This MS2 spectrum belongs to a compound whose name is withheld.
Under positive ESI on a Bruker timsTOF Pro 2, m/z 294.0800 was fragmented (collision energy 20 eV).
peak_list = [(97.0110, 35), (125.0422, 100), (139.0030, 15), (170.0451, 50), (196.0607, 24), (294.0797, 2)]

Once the [M+H]+ adduct is accounted for, M = 294.0800 - 1.0073 = 293.0727 Da.
Formula: C14H15NO4S, +1.9 ppm, RDBE 8 (one of 41 candidates at 10 ppm).
Top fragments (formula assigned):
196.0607 C9H10NO4+, loss of C5H6S
170.0451 C7H8NO4+, loss of C7H8S
139.0030 C6H3O4+, loss of C8H13NS
125.0422 C7H9S+, loss of C7H7NO4
97.0110 C5H5S+, loss of C9H11NO4
Everything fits 5-{methyl[1-(thiophen-3-yl)propan-2-yl]carbamoyl}furan-3-carboxylic acid, C14H15NO4S, SMILES CC(Cc1ccsc1)N(C)C(=O)c1cc(C(=O)O)co1.
